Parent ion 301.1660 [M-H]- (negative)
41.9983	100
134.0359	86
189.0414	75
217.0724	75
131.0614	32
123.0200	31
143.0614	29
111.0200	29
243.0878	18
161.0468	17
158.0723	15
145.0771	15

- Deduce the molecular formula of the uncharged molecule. C16H22N4O2
- Structurally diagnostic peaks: 41.9983 = cyanate
- What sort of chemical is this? Organic acids and derivatives > Carboxylic acids and derivatives > Amino acids, peptides, and analogues
- Predicted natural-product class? Alkaloids / Histidine alkaloids
- Write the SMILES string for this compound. C=CC(C)(C)c1[nH]cnc1C=C1NC(=O)C(C(C)C)NC1=O
- What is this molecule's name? Aurantiamine
- Most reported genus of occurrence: Penicillium
- MS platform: Orbitrap ID-X
- Which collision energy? 60% (normalized)
